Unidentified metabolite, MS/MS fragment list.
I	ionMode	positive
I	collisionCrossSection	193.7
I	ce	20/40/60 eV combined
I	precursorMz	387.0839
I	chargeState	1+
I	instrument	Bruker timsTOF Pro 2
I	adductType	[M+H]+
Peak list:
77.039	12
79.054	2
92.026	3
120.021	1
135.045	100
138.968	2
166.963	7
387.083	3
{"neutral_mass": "386.0759", "precursor_ion": "C19H19N2O3S2+", "fragments": "166.963 C7H3OS2+; 135.045 C8H7O2+; 77.039 C6H5+", "diagnostic_ions": "135.045 = methylenedioxybenzyl or methoxybenzoyl; 77.039 = phenyl", "formula": "C19H18N2O3S2", "rdbe": "12", "groups": "amide, methoxy, benzene ring, piperazine, thiophene", "name": "1-(2-methoxybenzoyl)-4-{thieno[3,2-b]thiophene-2-carbonyl}piperazine", "smiles": "COc1ccccc1C(=O)N1CCN(C(=O)c2cc3sccc3s2)CC1"}
